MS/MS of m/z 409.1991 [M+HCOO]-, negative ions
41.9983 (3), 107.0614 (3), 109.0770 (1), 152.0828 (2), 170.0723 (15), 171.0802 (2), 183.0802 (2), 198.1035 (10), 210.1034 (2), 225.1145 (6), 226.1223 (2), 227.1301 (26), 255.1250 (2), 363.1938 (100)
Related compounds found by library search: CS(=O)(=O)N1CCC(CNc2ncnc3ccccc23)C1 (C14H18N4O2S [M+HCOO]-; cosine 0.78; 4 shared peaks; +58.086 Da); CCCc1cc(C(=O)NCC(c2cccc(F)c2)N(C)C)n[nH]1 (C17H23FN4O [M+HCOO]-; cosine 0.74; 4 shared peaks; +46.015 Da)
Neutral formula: C20H24N6O
Double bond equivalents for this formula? 12
Any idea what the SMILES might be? [nH]1nc(-c2ccccc2)nc1C1CCN(C(=O)C(C)(C)c2cnc[nH]2)CC1
Instrument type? Orbitrap ID-X, MSn scans merged into one pseudo-MS2
Energy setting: merged NCE 15/20/40/60
